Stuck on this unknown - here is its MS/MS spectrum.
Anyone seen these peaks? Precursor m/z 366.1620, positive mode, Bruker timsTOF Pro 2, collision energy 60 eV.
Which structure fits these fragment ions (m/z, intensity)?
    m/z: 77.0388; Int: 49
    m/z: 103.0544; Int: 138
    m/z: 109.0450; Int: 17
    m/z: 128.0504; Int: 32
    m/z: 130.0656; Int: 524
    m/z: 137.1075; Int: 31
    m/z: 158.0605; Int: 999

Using [M+H]+, the arithmetic 366.1620 - 1.0073 gives 365.1547 Da for M.
Exam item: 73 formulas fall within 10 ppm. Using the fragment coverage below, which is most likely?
C14H20FN9S +0.2 ppm, 100%
C18H21F2N3O3 -1.0 ppm, 100%
C12H22F2N7O2P +1.8 ppm, 100%
C21H20FN3O2 +2.1 ppm, 100%
C16H21ClFN7 +4.4 ppm, 100%
The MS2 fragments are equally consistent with C21H20FN3O2 and with C14H20FN9S; C21H20FN3O2 is the formula (+2.1 ppm, RDBE 13).
Peak-by-peak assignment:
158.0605 C10H8NO+, loss of C11H13FN2O
130.0656 C9H8N+, loss of C12H13FN2O2; indolylmethyl (quinolinium)
103.0544 C8H7+, loss of C13H14FN3O2
77.0388 C6H5+, loss of C15H16FN3O2; phenyl
Suggested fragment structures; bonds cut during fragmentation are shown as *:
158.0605 *C(=O)c1c(C)[nH]c2ccccc12
130.0656 *c1c(C)[nH]c2ccccc12
77.0388 *c1ccc(*)cc1
Conclusion: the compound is Cc1[nH]c2ccccc2c1C(=O)NC1CCN(Cc2ccc(F)cc2)C1=O, formula C21H20FN3O2.
